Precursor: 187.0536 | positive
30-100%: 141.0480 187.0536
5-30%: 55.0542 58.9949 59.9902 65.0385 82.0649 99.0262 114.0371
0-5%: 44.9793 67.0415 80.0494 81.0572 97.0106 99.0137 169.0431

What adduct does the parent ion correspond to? [M+H]+
Provide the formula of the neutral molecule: C7H10N2O2S
Can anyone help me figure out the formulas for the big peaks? 169.0431 C7H9N2OS+, 141.0480 C6H9N2S+, 114.0371 C5H8NS+
Name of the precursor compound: 2-amino-5-isopropylthiazole-4-carboxylic acid
Give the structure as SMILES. CC(C)c1sc(N)nc1C(=O)O
Which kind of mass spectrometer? Orbitrap ID-X, MSn scans merged into one pseudo-MS2
Which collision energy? NCE 20/30/40/60 merged
